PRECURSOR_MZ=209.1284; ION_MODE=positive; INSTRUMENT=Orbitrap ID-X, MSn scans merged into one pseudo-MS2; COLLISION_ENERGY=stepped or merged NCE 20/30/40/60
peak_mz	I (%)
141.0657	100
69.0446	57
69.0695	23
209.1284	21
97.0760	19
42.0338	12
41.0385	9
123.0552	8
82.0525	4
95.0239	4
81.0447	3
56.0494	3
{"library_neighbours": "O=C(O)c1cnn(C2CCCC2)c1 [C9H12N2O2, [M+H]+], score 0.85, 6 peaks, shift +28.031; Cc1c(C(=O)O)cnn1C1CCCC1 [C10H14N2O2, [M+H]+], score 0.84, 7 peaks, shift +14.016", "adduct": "[M+H]+", "formula": "C11H16N2O2", "fragments": "141.0657 C6H9N2O2+, 123.0552 C6H7N2O+, 97.0760 C5H9N2+, 95.0239 C4H3N2O+, 82.0525 C4H6N2+, 69.0695 C5H9+, 69.0446 C3H5N2+, 41.0385 C3H5+", "smiles": "CCc1c(C(=O)O)cnn1C1CCCC1"}
